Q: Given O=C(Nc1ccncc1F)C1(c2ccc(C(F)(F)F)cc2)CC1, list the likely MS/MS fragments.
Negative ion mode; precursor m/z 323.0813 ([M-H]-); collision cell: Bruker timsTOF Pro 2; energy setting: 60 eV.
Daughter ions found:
111.034(0.212) 111.038(1.000)
119.026(0.240) 125.039(0.519)
133.040(0.222) 133.042(0.111)
133.049(0.134) 220.057(0.079)
221.070(0.076) 239.050(0.082)
249.066(0.083) 273.064(0.089)
CCS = 171.0
